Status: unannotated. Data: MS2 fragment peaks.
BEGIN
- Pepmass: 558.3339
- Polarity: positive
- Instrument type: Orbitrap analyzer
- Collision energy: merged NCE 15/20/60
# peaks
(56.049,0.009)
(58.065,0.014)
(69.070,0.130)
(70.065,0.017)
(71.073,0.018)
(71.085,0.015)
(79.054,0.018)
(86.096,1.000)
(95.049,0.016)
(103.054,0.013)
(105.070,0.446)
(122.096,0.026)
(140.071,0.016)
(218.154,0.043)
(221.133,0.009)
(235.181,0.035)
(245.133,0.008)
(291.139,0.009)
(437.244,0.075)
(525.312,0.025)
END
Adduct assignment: [M+H]+. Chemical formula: C34H43N3O4. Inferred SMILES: Cc1cc(CCCC(CC(=O)NO)C(=O)NC(C(=O)NC(C)c2ccccc2)C(C)(C)C)ccc1-c1ccccc1.
